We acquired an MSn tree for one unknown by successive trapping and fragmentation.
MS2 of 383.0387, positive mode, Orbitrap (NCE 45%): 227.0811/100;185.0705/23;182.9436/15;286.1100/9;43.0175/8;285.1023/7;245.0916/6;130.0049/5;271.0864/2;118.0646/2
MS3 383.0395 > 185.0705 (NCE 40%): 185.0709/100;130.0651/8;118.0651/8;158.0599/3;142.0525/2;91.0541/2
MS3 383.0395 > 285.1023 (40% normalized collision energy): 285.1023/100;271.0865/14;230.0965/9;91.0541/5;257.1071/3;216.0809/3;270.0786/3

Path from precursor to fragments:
C19H16BrN2O2+ -(C8H7BrO)-> C11H9N2O+
C19H16BrN2O2+ -(BrH3O)-> C19H13N2O+
How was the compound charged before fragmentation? [M+H]+
Formula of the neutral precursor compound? C19H15BrN2O2
SMILES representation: CC(=O)c1nn(-c2cccc(C)c2)cc1C(=O)c1cccc(Br)c1
Name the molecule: 1-[4-(3-bromobenzoyl)-1-(3-methylphenyl)-1H-pyrazol-3-yl]ethanone
